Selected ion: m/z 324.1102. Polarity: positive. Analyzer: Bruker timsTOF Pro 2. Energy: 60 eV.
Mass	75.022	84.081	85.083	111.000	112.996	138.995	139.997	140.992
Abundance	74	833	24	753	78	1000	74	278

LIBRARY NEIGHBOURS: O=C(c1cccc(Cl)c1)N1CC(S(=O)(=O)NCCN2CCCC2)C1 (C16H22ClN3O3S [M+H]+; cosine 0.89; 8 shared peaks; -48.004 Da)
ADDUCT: [M+H]+
FORMULA: C15H18ClN3O3
SMILES: O=C(CNC(=O)c1ccccc1Cl)NC1CCCCNC1=O
